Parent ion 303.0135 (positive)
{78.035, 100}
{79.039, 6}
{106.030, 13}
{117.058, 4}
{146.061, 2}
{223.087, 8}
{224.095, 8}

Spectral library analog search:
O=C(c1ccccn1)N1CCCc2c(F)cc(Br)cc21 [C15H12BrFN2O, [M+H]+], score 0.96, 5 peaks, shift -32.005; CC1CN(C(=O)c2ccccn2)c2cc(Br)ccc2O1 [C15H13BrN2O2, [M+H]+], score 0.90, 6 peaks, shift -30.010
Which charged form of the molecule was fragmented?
[M+H]+
Deduce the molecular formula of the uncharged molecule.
C14H11BrN2O
What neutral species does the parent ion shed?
Br (a bromine radical) to 224.095, BrH (hydrogen bromide) to 223.087
What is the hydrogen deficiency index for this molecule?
10
What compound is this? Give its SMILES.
O=C(c1ccccn1)N1CCc2ccc(Br)cc21
Instrument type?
Bruker timsTOF Pro 2
Collision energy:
40 eV
CCS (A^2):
160.0
